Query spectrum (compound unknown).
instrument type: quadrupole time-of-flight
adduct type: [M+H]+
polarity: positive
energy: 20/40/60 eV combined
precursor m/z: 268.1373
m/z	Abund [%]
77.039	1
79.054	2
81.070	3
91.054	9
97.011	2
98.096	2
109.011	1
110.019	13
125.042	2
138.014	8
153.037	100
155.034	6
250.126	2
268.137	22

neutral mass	267.1293
precursor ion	C14H22NO2S+
fragments	153.037 C8H9OS+, 138.014 C7H6OS+, 110.019 C6H6S+
formula	C14H21NO2S
rdbe	5
groups	amide; alcohol; piperidine; thiophene
smiles	CCc1sc(C(=O)N2CCC(O)CC2C)cc1C
